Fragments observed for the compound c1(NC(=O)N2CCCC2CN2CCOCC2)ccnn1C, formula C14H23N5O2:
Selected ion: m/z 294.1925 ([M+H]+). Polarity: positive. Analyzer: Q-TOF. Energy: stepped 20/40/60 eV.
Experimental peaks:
Tall	171.1498 [C9H19N2O+], 84.0812 [C5H10N+], 124.0510 [C5H6N3O+], 207.1243 [C10H15N4O+]
Medium	294.1930 [C14H24N5O2+], 96.0560 [C4H6N3+]
Short	100.0761 [C5H10NO+], 197.1286 [C10H17N2O2+], 82.0654 [C5H8N+], 112.0761 [C6H10NO+]
CCS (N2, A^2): 170.2
